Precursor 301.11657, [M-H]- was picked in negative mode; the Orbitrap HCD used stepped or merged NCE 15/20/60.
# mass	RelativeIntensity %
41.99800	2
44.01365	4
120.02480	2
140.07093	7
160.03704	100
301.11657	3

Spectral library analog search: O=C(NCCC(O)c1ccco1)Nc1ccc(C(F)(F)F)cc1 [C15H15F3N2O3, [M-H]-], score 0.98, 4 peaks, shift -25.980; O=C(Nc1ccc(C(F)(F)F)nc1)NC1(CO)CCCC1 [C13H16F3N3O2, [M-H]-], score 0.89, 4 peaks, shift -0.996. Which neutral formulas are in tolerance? C12H14N8O2 (-0.4 ppm), C14H17F3N2O2 (-1.2 ppm), C11H18N4O6 (+4.0 ppm), C17H19FN2S (-4.8 ppm), C11H18F4N2O3 (-5.0 ppm); 21 CHNOPSFCl formulas within 5 ppm. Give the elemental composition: C14H17F3N2O2. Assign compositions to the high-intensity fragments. 160.03704 C7H5F3N-, 140.07093 C7H10NO2-, 44.01365 CH2NO-. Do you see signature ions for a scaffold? 41.99800 = cyanate. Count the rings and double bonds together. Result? 6. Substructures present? alcohol, urea, benzene ring, trifluoromethyl. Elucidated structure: O=C(NCCC(O)C1CC1)Nc1cccc(C(F)(F)F)c1.
